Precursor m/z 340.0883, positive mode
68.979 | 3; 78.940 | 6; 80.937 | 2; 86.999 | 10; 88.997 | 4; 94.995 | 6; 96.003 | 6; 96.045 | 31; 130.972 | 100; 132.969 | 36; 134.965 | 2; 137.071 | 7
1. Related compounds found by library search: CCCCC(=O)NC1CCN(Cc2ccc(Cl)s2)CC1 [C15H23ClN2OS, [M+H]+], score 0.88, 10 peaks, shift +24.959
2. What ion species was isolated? [M+H]+
3. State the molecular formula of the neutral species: C15H18ClN3O2S
4. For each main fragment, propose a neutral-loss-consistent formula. 137.071 C7H9N2O+, 130.972 C5H4ClS+, 96.045 C5H6NO+, 96.003 C5H4S+, 94.995 C5H3S+
5. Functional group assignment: amide, thiophene, pyrimidine, aryl chloride
6. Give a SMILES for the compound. CCN(Cc1ccc(Cl)s1)C(=O)Cc1c(C)nc(C)[nH]c1=O
7. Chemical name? N-[(5-chlorothiophen-2-yl)methyl]-2-(2,4-dimethyl-6-oxo-1,6-dihydropyrimidin-5-yl)-N-ethylacetamide
8. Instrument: Bruker timsTOF Pro 2
9. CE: 60 eV
10. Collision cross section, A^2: 175.9
